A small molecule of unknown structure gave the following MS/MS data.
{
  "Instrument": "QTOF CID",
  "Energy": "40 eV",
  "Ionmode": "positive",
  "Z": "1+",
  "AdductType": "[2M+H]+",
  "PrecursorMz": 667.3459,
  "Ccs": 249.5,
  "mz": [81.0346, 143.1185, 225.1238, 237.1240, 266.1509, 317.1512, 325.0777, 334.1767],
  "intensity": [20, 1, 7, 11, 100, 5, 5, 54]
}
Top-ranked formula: C17H23N3O4. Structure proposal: N1(C(=O)C2CC(=O)N(Cc3ccco3)C2)CC(C(N)=O)CCC1C.
